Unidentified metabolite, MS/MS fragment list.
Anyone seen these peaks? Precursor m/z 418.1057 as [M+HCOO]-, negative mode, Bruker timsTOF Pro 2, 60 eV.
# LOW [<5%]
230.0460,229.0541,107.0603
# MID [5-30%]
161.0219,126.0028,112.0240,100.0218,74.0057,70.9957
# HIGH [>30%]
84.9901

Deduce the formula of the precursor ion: C17H19F3N3O4S-
Formula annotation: C16H18F3N3O2S
Q: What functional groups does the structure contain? urea; benzene ring; thiazole; trifluoromethyl
Best-matching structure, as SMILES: Cc1nc(C)c(CNC(=O)NC(C)c2ccc(OC(F)(F)F)cc2)s1
Known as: 3-[(2,4-dimethyl-1,3-thiazol-5-yl)methyl]-1-[(1S)-1-[4-(trifluoromethoxy)phenyl]ethyl]urea
